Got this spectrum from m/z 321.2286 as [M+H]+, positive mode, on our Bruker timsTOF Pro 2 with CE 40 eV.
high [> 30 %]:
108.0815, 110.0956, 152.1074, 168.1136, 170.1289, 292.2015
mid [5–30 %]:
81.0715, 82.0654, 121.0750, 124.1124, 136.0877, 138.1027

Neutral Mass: 320.2212
Precursor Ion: C17H29N4O2+
Formula: C17H28N4O2
Groups: amide; methoxy; secondary amine; piperidine; pyrazole
Smiles: COCCn1nc(C)c(NC(=O)C2CC2C2CCNCC2)c1C
